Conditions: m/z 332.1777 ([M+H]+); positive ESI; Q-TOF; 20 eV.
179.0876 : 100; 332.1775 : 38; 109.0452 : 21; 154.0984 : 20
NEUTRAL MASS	331.1696
FORMULA	C18H22FN3O2
PRECURSOR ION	C18H23FN3O2+
DIAGNOSTIC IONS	109.0452 = fluorobenzyl
SMILES	Cc1cc(C)n(CC(=O)NC(c2ccc(F)cc2)C2CCCO2)n1
